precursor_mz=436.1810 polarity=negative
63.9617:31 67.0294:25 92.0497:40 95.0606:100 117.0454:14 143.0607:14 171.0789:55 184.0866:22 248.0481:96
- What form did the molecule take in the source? [M-H]-
- Predicted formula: C23H27N5O2S
- Can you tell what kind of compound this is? Sulfanilides
- Detected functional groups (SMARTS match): aniline nitrogen, sulfonamide, benzene ring, imidazole, pyrazole
- Putative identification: 1-ETHYL-N-{3-[2-(1-PROPYL-1H-1,3-BENZODIAZOL-2-YL)ETHYL]PHENYL}-1H-PYRAZOLE-4-SULFONAMIDE
- Annotated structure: CCCn1c(CCc2cccc(NS(=O)(=O)c3cnn(CC)c3)c2)nc2ccccc21
- Which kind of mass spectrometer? Orbitrap ID-X
- Which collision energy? NCE 60
